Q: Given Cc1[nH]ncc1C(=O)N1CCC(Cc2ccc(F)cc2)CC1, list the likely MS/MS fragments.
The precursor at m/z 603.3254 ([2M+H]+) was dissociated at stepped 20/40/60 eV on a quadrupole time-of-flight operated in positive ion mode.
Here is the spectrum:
TALL (> 30 %) | 302.1669
CCS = 252.2
